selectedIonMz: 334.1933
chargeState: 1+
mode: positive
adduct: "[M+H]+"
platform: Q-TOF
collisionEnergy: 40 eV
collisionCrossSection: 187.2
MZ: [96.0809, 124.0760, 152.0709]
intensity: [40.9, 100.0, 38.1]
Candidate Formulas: C19H28NO2P (+0.8 ppm), C15H25F2N3O3 (-1.1 ppm), C18H24FN3O2 (+2.3 ppm), C16H32NO2PS (-9.3 ppm); 28 CHNOPSFCl formulas within 10 ppm
Formula: C18H24FN3O2
Smiles: CCCc1nc(C)c(C(=O)NCC(c2cccc(F)c2)N(C)C)o1
